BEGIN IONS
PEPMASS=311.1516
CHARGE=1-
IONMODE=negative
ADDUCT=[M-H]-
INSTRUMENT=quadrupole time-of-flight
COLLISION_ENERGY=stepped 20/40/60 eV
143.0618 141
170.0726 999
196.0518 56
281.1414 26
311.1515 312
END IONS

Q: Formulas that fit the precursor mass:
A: C17H20N4O2 (+0.8 ppm), C10H20N10S (-1.4 ppm), C15H25N2O3P (-4.5 ppm), C10H25FN6S2 (+7.2 ppm); 31 CHNOPSFCl formulas within 10 ppm
Q: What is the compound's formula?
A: C17H20N4O2
Q: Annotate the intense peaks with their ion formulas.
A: 196.0518 C11H6N3O-; 170.0726 C10H8N3-
Q: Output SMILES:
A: c1ccccc1-c1ncc(NC(=O)N2CCC(C)C2CO)cn1
Q: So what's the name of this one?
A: 2-(hydroxymethyl)-3-methyl-N-(2-phenylpyrimidin-5-yl)pyrrolidine-1-carboxamide
